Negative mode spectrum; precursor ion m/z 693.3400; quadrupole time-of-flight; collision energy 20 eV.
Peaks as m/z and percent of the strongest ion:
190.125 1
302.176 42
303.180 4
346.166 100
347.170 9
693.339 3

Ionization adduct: [2M-H]-
What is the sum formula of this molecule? C19H25NO5
Major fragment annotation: 346.166 C19H24NO5-; 302.176 C18H24NO3-
Molecular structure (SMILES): O=C(O)C1(C(=O)Nc2cccc(OC3CCCCC3)c2)CCOCC1
